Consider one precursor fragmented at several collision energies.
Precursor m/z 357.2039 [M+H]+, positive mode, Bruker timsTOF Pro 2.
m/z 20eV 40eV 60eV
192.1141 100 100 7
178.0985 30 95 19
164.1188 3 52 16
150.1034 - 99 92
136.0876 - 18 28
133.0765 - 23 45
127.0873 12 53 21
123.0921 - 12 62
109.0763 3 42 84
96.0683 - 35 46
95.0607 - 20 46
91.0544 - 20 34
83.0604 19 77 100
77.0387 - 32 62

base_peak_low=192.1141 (C10H14N3O+); base_peak_high=83.0604 (C4H7N2+)
Question: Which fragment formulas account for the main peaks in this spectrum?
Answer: 192.1141 C10H14N3O+; 178.0985 C9H12N3O+; 164.1188 C9H14N3+; 150.1034 C8H12N3+; 136.0876 C7H10N3+; 133.0765 C8H9N2+; 127.0873 C6H11N2O+; 123.0921 C7H11N2+
Question: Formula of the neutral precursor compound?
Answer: C18H24N6O2
Question: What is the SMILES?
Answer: C#CCCC1(CCC(=O)NC2CCC(=O)N(C)C2c2nccn2C)N=N1
